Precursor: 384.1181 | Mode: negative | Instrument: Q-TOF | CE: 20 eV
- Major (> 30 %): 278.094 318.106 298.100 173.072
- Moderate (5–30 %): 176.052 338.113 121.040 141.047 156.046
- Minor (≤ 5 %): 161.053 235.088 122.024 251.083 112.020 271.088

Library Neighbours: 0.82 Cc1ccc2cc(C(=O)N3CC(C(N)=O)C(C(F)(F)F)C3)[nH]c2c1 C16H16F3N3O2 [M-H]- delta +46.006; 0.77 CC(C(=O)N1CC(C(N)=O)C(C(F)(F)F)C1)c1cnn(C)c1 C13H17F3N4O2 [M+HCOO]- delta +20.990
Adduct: [M+HCOO]-
Formula: C16H16F3N3O2
Fragments: 338.113 C16H15F3N3O2-; 318.106 C16H14F2N3O2-; 278.094 C16H12N3O2-; 173.072 C10H9N2O-; 161.053 C6H7F2N2O-; 156.046 C10H6NO-; 141.047 C6H6FN2O-; 121.040 C6H5N2O-
Smiles: N#Cc1ccc(CCC(=O)N2CC(C(N)=O)C(C(F)(F)F)C2)cc1
